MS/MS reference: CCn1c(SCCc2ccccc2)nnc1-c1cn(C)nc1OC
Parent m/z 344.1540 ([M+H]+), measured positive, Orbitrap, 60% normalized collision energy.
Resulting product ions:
75.0006 | 50
79.0538 | 126 C6H7+
95.0488 | 50
100.0753 | 365
103.0538 | 88 C8H7+
105.0694 | 935 C8H9+
106.0647 | 69
124.0500 | 59
137.0580 | 62
138.0658 | 359
153.0769 | 78
180.0336 | 82 C6H6N5S+
197.0363 | 305
212.0600 | 1000 C7H10N5OS+
225.0674 | 58 C8H11N5OS+
240.0913 | 555 C9H14N5OS+
